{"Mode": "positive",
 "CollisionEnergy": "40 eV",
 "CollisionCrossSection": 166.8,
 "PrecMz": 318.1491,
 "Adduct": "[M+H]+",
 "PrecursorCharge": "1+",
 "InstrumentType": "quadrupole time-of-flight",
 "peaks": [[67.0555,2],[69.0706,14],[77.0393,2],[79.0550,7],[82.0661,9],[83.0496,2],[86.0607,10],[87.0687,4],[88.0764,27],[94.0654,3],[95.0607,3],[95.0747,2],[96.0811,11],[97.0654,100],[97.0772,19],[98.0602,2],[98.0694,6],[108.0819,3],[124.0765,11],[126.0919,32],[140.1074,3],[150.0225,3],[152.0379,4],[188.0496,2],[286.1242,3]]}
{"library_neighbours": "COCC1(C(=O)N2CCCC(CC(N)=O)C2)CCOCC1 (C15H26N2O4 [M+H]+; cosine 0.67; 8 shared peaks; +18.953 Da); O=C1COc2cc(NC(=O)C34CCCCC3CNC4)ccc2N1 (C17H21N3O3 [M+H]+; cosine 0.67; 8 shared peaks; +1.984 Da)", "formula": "C13H23N3O4S", "fragments": "126.0919 C7H12NO+, 97.0772 C5H9N2+, 97.0654 C6H9O+, 88.0764 C4H10NO+, 69.0706 C5H9+", "groups": "methoxy; nitrile; sulfonamide; pyrrolidine", "smiles": "COCCN(CCC#N)S(=O)(=O)N1CCC2(CCOC2)C1"}
